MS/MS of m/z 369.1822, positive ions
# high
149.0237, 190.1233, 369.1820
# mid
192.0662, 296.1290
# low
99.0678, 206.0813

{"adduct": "[M+H]+", "formula": "C21H24N2O4", "smiles": "CN(CC1OCCN(C)C1c1ccccc1)C(=O)c1cccc(C(=O)O)c1", "instrument": "Bruker timsTOF Pro 2", "collision_energy": "20 eV", "ccs": "190.6"}
